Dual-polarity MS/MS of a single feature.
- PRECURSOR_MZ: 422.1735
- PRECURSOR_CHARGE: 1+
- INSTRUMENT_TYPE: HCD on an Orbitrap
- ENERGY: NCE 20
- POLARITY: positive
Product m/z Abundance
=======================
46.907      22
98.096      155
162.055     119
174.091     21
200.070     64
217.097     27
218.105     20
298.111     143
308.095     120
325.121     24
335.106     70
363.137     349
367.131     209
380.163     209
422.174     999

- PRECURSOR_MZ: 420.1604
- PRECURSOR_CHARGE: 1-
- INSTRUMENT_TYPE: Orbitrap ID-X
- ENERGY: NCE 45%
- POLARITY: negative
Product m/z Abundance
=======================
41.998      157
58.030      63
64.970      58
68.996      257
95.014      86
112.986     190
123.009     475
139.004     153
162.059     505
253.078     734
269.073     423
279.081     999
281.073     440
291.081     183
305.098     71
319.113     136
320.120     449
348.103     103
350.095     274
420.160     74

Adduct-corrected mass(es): 421.1662 from 422.1735 as [M+H]+, 421.1677 from 420.1604 as [M-H]-.
Write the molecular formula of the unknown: C20H27N3O5S
MS2 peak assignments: from the [M+H]+ precursor, 380.163 C18H26N3O4S+; 363.137 C18H23N2O4S+; 335.106 C16H19N2O4S+; 200.070 C12H10NO2+; 98.096 C6H12N+
Give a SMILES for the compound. CCc1noc(NC(C)=O)c1-c1ccc(OC)c(S(=O)(=O)N2CCC(C)CC2)c1
Common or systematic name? N-(3-ETHYL-4-{4-METHOXY-3-[(4-METHYLPIPERIDIN-1-YL)SULFONYL]PHENYL}-1,2-OXAZOL-5-YL)ACETAMIDE
